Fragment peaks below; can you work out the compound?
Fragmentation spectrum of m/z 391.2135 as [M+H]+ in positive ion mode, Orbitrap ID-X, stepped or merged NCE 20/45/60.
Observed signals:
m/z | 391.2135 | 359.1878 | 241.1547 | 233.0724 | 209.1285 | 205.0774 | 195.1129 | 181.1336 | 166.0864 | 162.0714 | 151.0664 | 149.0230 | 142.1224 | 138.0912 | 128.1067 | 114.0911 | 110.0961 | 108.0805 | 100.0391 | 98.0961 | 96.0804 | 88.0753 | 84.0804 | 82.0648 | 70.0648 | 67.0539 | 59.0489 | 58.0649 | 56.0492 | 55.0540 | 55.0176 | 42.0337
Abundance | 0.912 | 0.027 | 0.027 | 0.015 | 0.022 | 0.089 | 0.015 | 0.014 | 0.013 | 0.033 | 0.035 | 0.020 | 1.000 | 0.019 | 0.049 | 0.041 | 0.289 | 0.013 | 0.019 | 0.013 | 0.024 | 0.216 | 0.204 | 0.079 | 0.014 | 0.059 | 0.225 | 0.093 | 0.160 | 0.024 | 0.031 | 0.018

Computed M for [M+H]+: 391.2135 - 1.0073 = 390.2062
Elemental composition C20H27FN4O3 (-1.3 ppm, RDBE 9), picked from 38 formulas within 5 ppm.
Diagnostic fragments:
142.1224 C8H16NO+, loss of C12H12FN3O2
110.0961 C7H12N+, loss of C13H16FN3O3
88.0753 C4H10NO+, loss of C16H18FN3O2
84.0804 C5H10N+, loss of C15H18FN3O3
59.0489 C3H7O+, loss of C17H21FN4O2
58.0649 C3H8N+, loss of C17H20FN3O3
56.0492 C3H6N+, loss of C17H22FN3O3
Substructures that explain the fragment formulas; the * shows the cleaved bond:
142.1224 *CC1CCCN1CCOC
110.0961 *CCN1CCCC1C*
88.0753 *CN(*)CCOC
59.0489 *CCOC
Answer: C20H27FN4O3, COCCN1CCCC1CNC(=O)CCc1nc(-c2ccc(C)c(F)c2)no1
